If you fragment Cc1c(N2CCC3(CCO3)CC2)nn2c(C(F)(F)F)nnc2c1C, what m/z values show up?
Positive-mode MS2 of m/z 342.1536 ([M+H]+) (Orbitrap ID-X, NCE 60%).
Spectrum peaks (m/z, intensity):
```text
{42.0337, 284}
{56.0492, 937}
{67.0539, 273}
{69.0696, 137}
{79.0538, 282}
{82.0647, 139}
{94.0648, 150}
{95.0726, 179}
{96.0803, 999}
{224.0746, 237}
{244.0804, 324}
```
